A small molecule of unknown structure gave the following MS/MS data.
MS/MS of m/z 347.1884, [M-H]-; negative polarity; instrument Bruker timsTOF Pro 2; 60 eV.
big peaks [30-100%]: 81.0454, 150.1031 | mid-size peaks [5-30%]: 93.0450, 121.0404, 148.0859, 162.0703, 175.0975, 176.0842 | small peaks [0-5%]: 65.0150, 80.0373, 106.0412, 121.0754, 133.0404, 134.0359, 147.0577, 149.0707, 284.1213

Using [M-H]-, the arithmetic 347.1884 + 1.0073 gives 348.1957 Da for M.
There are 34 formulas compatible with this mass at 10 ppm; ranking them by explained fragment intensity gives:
C11H25FN10S -3.3 ppm, 100%
C18H28N4OS -7.8 ppm, 100%
C18H25FN4O2 -1.4 ppm, 99%
C11H22F2N10O +3.1 ppm, 99%
C21H24N4O +1.9 ppm, 97%
Fragment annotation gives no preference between C21H24N4O and C11H25FN10S; C21H24N4O is the formula (+1.9 ppm, RDBE 12).
Diagnostic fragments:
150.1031 C8H12N3-, loss of C13H11NO
148.0859 C8H10N3-, loss of C13H13NO
121.0404 C6H5N2O-, loss of C15H18N2
93.0450 C5H5N2-, loss of C16H18N2O
81.0454 C4H5N2-, loss of C17H18N2O
Annotated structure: N-[1-(naphthalen-1-yl)ethyl]-3-(piperidin-3-yl)-1H-pyrazole-4-carboxamide (C21H24N4O), CC(NC(=O)c1c[nH]nc1C1CCCNC1)c1cccc2ccccc12
